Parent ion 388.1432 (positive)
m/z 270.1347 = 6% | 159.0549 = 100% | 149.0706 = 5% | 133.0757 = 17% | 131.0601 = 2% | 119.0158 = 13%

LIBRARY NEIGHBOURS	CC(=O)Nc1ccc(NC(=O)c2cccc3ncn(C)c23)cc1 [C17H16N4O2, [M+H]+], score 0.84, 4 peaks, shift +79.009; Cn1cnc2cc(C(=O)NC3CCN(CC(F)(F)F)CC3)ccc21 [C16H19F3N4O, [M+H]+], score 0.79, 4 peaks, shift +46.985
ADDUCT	[M+H]+
FORMULA	C18H21N5O3S
PRECURSOR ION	C18H22N5O3S+
GROUPS	amide; sulfone; benzene ring; imidazole; pyrazole
SMILES	Cc1nn(C2CCS(=O)(=O)C2)c(C)c1NC(=O)c1ccc2c(c1)ncn2C
INSTRUMENT	Orbitrap ID-X
COLLISION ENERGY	NCE 60
